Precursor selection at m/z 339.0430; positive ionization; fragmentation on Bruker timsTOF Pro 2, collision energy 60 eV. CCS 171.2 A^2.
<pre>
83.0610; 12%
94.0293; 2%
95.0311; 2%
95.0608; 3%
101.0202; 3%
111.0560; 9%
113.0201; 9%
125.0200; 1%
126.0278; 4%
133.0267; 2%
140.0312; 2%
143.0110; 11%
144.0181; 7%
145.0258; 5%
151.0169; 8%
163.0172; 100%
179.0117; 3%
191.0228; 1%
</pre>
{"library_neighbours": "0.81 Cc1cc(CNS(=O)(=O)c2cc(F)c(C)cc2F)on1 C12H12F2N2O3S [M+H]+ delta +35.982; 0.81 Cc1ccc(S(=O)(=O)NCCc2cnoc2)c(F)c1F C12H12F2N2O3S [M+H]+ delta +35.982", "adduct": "[M+H]+", "formula": "C12H10F4N2O3S", "precursor_ion": "C12H11F4N2O3S+", "groups": "sulfonamide, benzene ring, trifluoromethyl, aryl fluoride", "smiles": "O=S(=O)(NCCc1cnoc1)c1cc(C(F)(F)F)ccc1F"}
